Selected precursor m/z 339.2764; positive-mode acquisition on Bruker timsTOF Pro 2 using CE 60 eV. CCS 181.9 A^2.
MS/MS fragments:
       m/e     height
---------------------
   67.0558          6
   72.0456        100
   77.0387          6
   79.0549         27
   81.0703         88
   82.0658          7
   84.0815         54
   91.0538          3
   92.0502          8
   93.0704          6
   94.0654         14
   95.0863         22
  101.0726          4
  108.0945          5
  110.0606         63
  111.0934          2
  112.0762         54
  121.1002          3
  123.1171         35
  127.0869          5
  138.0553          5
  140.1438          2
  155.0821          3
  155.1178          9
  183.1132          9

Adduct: [M+H]+
Formula: C18H34N4O2
Smiles: CN(C)C(=O)N1CCC(C(=O)NC2CC(C)(C)NC(C)(C)C2)CC1
